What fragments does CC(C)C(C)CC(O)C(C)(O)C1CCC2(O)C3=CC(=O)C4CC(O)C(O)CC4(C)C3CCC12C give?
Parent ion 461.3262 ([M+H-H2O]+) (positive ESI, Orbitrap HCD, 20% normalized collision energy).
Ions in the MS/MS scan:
Tall (over 30%)	461.3272, 301.1805
Medium (5 to 30%)	443.3164, 425.3054, 329.2120, 203.0335, 181.0857, 163.0753
